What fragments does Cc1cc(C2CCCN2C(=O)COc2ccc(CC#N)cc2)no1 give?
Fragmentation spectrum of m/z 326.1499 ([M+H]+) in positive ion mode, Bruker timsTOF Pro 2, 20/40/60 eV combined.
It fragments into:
m/z 116.0500 / 1.00; 215.1183 / 0.92; 146.0606 / 0.80; 326.1503 / 0.68; 243.1130 / 0.54; 89.0388 / 0.36; 151.0869 / 0.35; 91.0547 / 0.32; 70.0653 / 0.31; 118.0657 / 0.20; 165.1026 / 0.20; 193.0976 / 0.18; 136.0761 / 0.16; 144.0559 / 0.12; 153.1026 / 0.10; 83.0731 / 0.10; 123.0682 / 0.08; 308.1396 / 0.07; 122.0606 / 0.06; 94.0651 / 0.06.
Ion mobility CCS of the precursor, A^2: 169.3
